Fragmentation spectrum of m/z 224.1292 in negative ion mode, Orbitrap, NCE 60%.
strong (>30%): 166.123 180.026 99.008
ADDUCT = [M-H]-
NEUTRAL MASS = 225.1365
FORMULA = C12H19NO3
NAME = 1-cycloheptyl-5-oxopyrrolidine-3-carboxylic acid
SMILES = O=C(O)C1CC(=O)N(C2CCCCCC2)C1
